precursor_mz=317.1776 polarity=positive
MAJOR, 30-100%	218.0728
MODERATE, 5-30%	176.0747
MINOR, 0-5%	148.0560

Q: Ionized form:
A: [M+H]+
Q: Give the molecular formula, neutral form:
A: C17H21FN4O
Q: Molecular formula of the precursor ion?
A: C17H22FN4O+
Q: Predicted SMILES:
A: CC1(C)CCCN1C(=O)NCc1ccc(-n2ccnc2)c(F)c1
Q: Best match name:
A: N-{[3-fluoro-4-(1H-imidazol-1-yl)phenyl]methyl}-2,2-dimethylpyrrolidine-1-carboxamide
Q: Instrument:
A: Bruker timsTOF Pro 2
Q: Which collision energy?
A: 40 eV
Q: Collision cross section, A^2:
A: 186.8
